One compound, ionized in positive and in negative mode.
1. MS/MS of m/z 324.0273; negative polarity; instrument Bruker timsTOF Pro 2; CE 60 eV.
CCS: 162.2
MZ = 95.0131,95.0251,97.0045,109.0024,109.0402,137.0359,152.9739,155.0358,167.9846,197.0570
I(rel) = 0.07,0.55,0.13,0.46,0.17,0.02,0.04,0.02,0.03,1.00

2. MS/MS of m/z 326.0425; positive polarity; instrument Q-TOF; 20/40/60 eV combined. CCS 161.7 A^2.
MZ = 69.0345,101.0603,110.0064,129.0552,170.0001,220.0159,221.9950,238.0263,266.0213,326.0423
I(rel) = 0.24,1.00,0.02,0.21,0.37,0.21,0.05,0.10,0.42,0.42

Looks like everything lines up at 325.0346 from 324.0273 as [M-H]-, 325.0352 from 326.0425 as [M+H]+ neutral.
{"formula": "C10H10F3N3O4S", "fragments": "from the [M-H]- precursor, 152.9739 C3F3N2S-, 95.0131 C5H3O2-", "smiles": "c1(C(F)(F)F)nnc(NC(=O)C2CCC(C(=O)OC)O2)s1"}
